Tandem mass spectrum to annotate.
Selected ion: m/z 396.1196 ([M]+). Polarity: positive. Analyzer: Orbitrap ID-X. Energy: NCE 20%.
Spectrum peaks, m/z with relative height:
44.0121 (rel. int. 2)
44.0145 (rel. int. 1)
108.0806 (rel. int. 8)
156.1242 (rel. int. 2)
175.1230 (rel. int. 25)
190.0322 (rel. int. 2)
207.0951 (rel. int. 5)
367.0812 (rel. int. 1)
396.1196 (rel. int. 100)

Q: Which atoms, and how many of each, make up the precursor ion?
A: C21H22N3OS2+
Q: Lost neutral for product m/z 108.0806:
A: C14H12N2OS2
Q: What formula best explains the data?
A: C21H22N3OS2+
Q: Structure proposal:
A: s1c(=C2Sc3ccccc3N2C)c(=O)n(CC)c1=Cc1cccc[n+]1CC
Q: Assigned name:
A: 2-[[3-Ethyl-4-oxo-5-[3-methylbenzothiazole-2(3H)-ylidene]thiazolidine]-2-ylidenemethyl]-1-ethylpyridinium
